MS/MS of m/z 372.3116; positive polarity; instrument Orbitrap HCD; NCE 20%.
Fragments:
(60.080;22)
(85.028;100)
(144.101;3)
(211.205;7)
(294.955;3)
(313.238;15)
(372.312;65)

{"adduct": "[M]+", "formula": "C21H42NO4+", "class": "Quaternary ammonium salts", "groups": "carboxylic acid, ester, quaternary ammonium, long alkyl chain", "smiles": "C(CCCCCCCC)CCCCC(=O)OC(CC(=O)O)C[N+](C)(C)C", "name": "Tetradecanoylcarnitine"}
